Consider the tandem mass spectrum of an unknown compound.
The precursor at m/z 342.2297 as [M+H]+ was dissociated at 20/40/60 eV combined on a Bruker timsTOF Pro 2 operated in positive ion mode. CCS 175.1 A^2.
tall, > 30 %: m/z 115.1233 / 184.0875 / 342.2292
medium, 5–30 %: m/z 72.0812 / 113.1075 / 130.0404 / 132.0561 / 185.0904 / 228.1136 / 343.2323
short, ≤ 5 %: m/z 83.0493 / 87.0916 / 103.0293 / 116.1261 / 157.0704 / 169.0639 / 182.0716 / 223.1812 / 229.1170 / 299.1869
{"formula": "C19H27N5O", "smiles": "CCN1CCN(C(=O)CC2CCN(c3ccc(C#N)nc3)CC2)CC1"}
